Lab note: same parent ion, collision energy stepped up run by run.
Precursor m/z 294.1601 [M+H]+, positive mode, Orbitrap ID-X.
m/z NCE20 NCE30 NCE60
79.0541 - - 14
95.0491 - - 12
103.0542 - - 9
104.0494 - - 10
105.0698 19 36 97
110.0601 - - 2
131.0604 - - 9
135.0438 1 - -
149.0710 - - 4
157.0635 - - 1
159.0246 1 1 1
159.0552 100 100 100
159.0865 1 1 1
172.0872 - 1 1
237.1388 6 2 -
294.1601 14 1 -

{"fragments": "159.0552 C9H7N2O+; 105.0698 C8H9+; 79.0541 C6H7+", "formula": "C18H19N3O", "smiles": "Cc1cccc(CN(C)C(=O)c2cnn3ccc(C)cc23)c1"}
